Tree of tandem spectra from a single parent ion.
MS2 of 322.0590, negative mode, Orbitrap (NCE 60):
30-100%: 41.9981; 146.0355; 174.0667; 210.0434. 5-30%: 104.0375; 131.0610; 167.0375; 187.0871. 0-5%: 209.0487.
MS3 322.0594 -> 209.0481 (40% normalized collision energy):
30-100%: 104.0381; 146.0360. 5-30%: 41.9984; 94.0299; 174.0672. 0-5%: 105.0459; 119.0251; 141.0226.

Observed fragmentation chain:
C14H13ClN3O4- -(C4H3NO3)-> C10H10ClN2O-
Adduct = [M-H]-
Formula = C14H14ClN3O4
Smiles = O=C1NCCN1c1cc(NC(=O)C2(C(=O)O)CC2)ccc1Cl
